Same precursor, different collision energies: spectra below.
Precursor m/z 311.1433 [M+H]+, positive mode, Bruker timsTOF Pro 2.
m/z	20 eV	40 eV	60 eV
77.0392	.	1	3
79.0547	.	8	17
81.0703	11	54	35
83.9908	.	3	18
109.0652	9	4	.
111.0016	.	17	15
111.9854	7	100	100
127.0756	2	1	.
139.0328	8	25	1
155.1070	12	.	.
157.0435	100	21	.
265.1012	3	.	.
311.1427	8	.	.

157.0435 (C6H9N2OS+) is most intense at low collision energy but is overtaken by 111.9854 (C4H2NOS+) at high collision energy.
Formula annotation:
C15H22N2O3S
Structure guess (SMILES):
CCOC(=O)C1CCC(N(CC)C(=O)c2cscn2)CC1
Record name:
ethyl 4-(N-ethyl-1,3-thiazole-4-amido)cyclohexane-1-carboxylate
